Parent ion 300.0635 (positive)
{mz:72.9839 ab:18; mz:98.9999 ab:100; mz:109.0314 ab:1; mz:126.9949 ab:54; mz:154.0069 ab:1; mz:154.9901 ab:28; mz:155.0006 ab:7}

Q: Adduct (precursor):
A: [M+H]+
Q: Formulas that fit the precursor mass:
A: C13H14ClNO5 (+0.6 ppm), C11H16ClF2NO2S (+1.3 ppm), C8H15Cl2N5O3 (+3.4 ppm), C10H5F4N7 (+6.6 ppm), C12H11F2N3O2S (+7.4 ppm); 53 CHNOPSFCl formulas within 10 ppm
Q: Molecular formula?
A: C13H14ClNO5
Q: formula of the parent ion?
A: C13H15ClNO5+
Q: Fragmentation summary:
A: 154.9901 C7H4ClO2+, 126.9949 C6H4ClO+, 98.9999 C5H4Cl+
Q: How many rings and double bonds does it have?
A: 7
Q: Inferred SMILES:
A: O=C(O)CC1CN(C(=O)c2cc(O)ccc2Cl)CCO1
Q: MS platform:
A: Bruker timsTOF Pro 2
Q: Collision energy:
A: 60 eV
Q: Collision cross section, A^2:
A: 162.2
